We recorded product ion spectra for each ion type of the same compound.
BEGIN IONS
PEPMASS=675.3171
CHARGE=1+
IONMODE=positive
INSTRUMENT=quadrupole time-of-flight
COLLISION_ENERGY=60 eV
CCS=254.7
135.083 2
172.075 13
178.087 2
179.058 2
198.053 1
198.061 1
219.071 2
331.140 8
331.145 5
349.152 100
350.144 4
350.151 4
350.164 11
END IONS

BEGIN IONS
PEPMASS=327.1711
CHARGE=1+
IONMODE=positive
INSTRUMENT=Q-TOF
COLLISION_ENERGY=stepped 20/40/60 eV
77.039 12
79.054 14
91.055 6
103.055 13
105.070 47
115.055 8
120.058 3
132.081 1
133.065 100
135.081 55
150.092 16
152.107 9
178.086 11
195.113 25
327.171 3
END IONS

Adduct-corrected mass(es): 326.1639 from 675.3171 as [2M+Na]+, 326.1638 from 327.1711 as [M+H]+.
Question: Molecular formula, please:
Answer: C19H22N2O3
Question: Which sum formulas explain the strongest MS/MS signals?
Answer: from the [M+H]+ precursor, 195.113 C10H15N2O2+, 150.092 C9H12NO+, 135.081 C9H11O+, 133.065 C9H9O+, 105.070 C8H9+
Question: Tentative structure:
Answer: COc1ccccc1CCNC(=O)NC1c2ccccc2CC1O
